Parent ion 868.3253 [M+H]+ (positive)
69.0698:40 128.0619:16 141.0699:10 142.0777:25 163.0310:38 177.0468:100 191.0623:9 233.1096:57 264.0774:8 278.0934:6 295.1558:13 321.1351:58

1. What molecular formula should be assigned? C45H50ClN7O7S
2. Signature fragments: 69.0698 = prenyl cation
3. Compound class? Organoheterocyclic compounds > Diazinanes > Piperazines
4. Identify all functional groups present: amide, tertiary amine, aniline nitrogen, nitro, sulfonamide, benzene ring, pyridine
5. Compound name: Venetoclax
6. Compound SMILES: CC1(C)CCC(CN2CCN(c3ccc(C(=O)NS(=O)(=O)c4ccc(NCC5CCOCC5)c([N+](=O)[O-])c4)c(Oc4cnc5[nH]ccc5c4)c3)CC2)=C(c2ccc(Cl)cc2)C1
7. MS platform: Orbitrap ID-X
8. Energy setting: NCE 20/30/60 merged
